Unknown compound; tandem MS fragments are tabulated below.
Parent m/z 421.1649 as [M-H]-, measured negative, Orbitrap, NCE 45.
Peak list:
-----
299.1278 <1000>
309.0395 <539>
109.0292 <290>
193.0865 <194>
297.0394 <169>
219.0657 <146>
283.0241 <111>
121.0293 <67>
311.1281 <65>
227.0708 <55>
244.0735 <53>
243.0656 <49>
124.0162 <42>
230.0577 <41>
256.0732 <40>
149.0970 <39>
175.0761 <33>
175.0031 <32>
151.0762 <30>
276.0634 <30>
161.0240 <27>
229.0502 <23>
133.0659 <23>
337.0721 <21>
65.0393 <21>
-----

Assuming [M-H]-, what neutral mass results? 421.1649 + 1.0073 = 422.1722 Da.
Got 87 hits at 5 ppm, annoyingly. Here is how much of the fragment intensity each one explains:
C20H27ClN4O4 +0.2 ppm, 95%
C19H27N4O5P +0.6 ppm, 95%
C23H28F2O3S -1.3 ppm, 99%
C13H27ClN10O2S -1.4 ppm, 95%
C25H26O6 -1.8 ppm, 99%
Rather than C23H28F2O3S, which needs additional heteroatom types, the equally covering C25H26O6 is selected (-1.8 ppm, RDBE 13).
Key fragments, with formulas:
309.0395 C17H9O6-, loss of C8H16
299.1278 C18H19O4-, loss of C7H6O2
297.0394 C16H9O6-, loss of C9H16
283.0241 C15H7O6-, loss of C10H18
109.0292 C6H5O2-, loss of C19H20O4
Bond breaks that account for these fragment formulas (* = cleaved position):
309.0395 *Cc1c(-c2ccc(O)cc2O)oc2c(C*)c(O)cc(O)c2c1=O
283.0241 *c1c(-c2ccc(O)cc2O)oc2c(*)c(O)cc(O)c2c1=O
109.0292 *c1ccc(O)cc1O
Any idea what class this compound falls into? Flavones
Primary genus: Morus
Assigned: Mulberrin / C25H26O6 / CC(C)=CCc1c(-c2ccc(O)cc2O)oc2c(CC=C(C)C)c(O)cc(O)c2c1=O
